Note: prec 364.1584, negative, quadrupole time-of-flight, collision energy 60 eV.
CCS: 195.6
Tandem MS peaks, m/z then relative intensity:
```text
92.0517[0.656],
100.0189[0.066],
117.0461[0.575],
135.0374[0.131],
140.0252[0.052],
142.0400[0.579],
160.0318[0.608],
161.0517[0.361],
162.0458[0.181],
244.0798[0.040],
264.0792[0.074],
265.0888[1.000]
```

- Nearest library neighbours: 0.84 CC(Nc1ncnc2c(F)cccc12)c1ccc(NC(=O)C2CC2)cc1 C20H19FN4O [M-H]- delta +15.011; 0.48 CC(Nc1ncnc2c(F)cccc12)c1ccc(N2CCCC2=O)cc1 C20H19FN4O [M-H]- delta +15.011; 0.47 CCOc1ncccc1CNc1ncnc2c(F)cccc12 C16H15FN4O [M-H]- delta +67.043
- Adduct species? [M-H]-
- Empirical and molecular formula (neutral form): C20H20FN5O
- Interpreted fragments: 265.0888 C15H10FN4-; 161.0517 C9H6FN2-; 160.0318 C8H3FN3-; 142.0400 C8H4N3-; 117.0461 C7H5N2-
- SMILES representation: CC(Nc1ncnc2c(F)cccc12)c1ccc(NC(=O)NC2CC2)cc1
